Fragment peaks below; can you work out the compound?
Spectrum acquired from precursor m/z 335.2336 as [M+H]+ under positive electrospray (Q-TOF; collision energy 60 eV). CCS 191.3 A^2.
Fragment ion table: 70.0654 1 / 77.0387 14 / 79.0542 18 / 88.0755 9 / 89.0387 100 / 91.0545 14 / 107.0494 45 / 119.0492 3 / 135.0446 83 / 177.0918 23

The [M+H]+ assignment implies a neutral mass of 335.2336 - 1.0073 = 334.2263 Da.
10 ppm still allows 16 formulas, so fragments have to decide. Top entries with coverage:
C12H30N8OS 0.0 ppm, 43%
C19H30N2O3 +2.0 ppm, 100%
C17H27FN6 -5.4 ppm, 50%
C24H30O -10.0 ppm, 63%
Checked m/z 135.0446 again - fits C8H7O2+ under C19H30N2O3, nothing fits under C24H30O.
The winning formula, C19H30N2O3, shows a +2.0 ppm deviation and RDBE 6.
Reading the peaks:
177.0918 C11H13O2+, loss of C8H18N2O
135.0446 C8H7O2+, loss of C11H24N2O
107.0494 C7H7O+, loss of C12H24N2O2
91.0545 C7H7+, loss of C12H24N2O3; benzyl/tropylium
89.0387 C7H5+, loss of C12H26N2O3
88.0755 C4H10NO+, loss of C15H21NO2
79.0542 C6H7+, loss of C13H24N2O3
77.0387 C6H5+, loss of C13H26N2O3; phenyl
Putative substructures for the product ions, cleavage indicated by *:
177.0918 *C(=O)c1ccc(COC(C)C)cc1
135.0446 *OCc1ccc(C(*)=O)cc1
107.0494 *OCc1ccc(*)cc1
91.0545 *Cc1ccc(*)cc1
Conclusion: N-[2-methyl-2-(morpholin-4-yl)propyl]-4-[(propan-2-yloxy)methyl]benzamide, C19H30N2O3, CC(C)OCc1ccc(C(=O)NCC(C)(C)N2CCOCC2)cc1.
